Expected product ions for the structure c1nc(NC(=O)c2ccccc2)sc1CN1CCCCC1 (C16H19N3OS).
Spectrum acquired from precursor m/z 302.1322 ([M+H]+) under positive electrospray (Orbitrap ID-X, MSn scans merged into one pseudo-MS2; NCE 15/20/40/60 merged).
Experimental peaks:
51.0229 , 18 C4H3+
53.0385 , 3 C4H5+
62.0184 , 3
77.0385 , 16 C6H5+
86.0961 , 29 C5H12N+
95.0490 , 25
105.0333 , 100 C7H5O+
217.0432 , 73 C11H9N2OS+
